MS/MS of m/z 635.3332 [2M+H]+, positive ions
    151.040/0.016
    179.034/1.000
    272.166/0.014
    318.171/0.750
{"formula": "C18H23NO4", "groups": "carboxylic acid, amide, benzene ring, piperidine", "smiles": "CC=CCC1CCCN(C(=O)c2cccc(OCC(=O)O)c2)C1", "name": "2-{3-[3-(but-2-en-1-yl)piperidine-1-carbonyl]phenoxy}acetic acid", "instrument": "Bruker timsTOF Pro 2", "collision_energy": "60 eV", "ccs": "244.5"}
